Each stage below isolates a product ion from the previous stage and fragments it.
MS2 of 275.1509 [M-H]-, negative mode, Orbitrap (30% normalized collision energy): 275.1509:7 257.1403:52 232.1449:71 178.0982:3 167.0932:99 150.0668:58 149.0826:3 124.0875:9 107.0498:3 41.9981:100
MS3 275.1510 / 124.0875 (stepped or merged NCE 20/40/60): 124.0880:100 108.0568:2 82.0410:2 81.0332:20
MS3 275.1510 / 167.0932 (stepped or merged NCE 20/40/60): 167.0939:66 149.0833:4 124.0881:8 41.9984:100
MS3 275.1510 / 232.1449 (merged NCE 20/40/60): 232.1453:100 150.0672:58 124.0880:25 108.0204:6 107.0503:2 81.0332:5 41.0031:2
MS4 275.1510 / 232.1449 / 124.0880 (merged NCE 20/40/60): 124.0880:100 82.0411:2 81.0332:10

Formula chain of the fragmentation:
C14H19N4O2-, minus C8H9NO2 gives C6H10N3-
C14H19N4O2-, minus C7H8O gives C7H11N4O-
C14H19N4O2-, minus CHNO gives C13H18N3O-, minus C7H8O gives C6H10N3-
- Best-fit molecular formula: C14H20N4O2
- SMILES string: C(C)(C)c1[nH]nc(C(N)=O)c1NC(=O)CCCC#CC
